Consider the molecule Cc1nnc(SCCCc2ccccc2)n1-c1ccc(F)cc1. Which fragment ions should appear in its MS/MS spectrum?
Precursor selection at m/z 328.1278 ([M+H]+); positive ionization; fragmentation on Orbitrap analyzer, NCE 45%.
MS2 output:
Large (30-100%):
91.054	210.050
Medium (5-30%):
146.071
Small (0-5%):
97.010	111.047	138.037	151.067	328.127
